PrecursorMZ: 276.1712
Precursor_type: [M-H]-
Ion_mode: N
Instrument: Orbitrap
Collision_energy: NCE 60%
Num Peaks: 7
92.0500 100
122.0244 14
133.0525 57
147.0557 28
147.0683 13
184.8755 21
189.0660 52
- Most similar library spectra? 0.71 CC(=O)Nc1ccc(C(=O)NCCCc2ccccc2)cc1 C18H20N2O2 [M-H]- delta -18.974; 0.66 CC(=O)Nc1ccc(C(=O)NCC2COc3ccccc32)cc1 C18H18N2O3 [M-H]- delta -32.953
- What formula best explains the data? C15H23N3O2
- Which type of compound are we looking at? Benzenoids > Benzene and substituted derivatives > Benzoic acids and derivatives
- Structure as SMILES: C(C)(=O)Nc1ccc(C(=O)NCCN(CC)CC)cc1
- Library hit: N-Acetylprocainamide
